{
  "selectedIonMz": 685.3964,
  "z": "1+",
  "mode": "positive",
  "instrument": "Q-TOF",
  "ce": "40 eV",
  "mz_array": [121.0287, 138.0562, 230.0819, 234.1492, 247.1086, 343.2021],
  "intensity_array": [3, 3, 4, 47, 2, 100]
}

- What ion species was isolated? [2M+H]+
- Assigned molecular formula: C20H26N2O3
- functional_groups: amide, benzene ring
- Identify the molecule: N-cycloheptyl-4-[(3,5-dimethyl-1,2-oxazol-4-yl)methoxy]benzamide
- Best-matching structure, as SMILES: Cc1noc(C)c1COc1ccc(C(=O)NC2CCCCCC2)cc1
